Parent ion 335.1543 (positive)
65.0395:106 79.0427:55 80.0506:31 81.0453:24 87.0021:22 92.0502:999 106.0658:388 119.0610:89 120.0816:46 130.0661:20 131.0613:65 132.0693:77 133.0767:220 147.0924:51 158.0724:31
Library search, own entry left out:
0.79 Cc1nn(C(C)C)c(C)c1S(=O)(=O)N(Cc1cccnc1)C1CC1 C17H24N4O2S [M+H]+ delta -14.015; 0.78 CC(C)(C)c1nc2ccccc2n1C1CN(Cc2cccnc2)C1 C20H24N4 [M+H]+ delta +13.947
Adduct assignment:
[M+H]+
Monoisotopic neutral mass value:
334.1463
Candidate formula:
C16H22N4O2S
Can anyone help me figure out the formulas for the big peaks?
133.0767 C8H9N2+, 106.0658 C7H8N+, 92.0502 C6H6N+
Seeing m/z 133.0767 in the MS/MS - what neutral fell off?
C8H14N2O2S
Can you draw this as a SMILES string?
CC(C)Cn1cnc(S(=O)(=O)N(Cc2cccnc2)C2CC2)c1
MS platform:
Bruker timsTOF Pro 2
CE:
60 eV
Collision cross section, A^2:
182.1
